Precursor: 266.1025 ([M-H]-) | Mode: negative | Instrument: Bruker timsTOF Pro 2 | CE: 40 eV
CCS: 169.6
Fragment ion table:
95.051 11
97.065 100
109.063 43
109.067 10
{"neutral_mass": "267.1107", "formula": "C13H17NO5", "fragments": "109.067 C7H9O-; 97.065 C6H9O-; 95.051 C6H7O-", "groups": "carboxylic acid; amide; alcohol; furan", "smiles": "O=C(O)c1ccc(C(=O)NCC2CCCCC2O)o1"}
